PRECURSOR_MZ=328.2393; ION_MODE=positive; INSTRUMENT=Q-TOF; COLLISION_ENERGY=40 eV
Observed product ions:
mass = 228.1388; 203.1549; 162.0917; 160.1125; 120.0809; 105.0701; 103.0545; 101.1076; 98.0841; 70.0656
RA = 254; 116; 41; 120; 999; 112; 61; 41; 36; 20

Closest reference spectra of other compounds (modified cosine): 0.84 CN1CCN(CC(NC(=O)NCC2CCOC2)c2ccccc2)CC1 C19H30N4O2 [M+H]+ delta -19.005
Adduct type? [M+H]+
Suggest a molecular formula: C20H29N3O
Proposed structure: CN1CCN(CC(NC(=O)CC2C=CCC2)c2ccccc2)CC1
